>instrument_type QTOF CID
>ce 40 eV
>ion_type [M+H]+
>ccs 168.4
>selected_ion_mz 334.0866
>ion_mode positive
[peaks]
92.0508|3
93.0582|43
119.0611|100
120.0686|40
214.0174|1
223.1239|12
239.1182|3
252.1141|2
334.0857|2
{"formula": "C15H15N3O4S", "smiles": "Cc1ccc(C)c(S(=O)(=O)N2CCc3cnccc32)c1[N+](=O)[O-]"}
